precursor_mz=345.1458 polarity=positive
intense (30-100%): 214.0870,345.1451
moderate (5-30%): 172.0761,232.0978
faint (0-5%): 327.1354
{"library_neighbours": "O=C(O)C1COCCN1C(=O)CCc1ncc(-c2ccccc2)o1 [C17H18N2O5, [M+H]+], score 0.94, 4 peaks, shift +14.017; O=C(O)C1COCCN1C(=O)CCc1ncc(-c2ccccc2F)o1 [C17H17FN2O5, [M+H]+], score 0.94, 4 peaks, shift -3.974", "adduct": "[M+H]+", "candidate_formulas": "C14H16F4N6 (+3.7 ppm), C18H20N2O5 (+3.8 ppm), C9H19F3N8OS (+8.9 ppm); 67 CHNOPSFCl formulas within 10 ppm", "formula": "C18H20N2O5", "smiles": "Cc1ccc(-c2cnc(CCC(=O)N3CCOCC3C(=O)O)o2)cc1", "instrument": "Bruker timsTOF Pro 2", "collision_energy": "20 eV"}
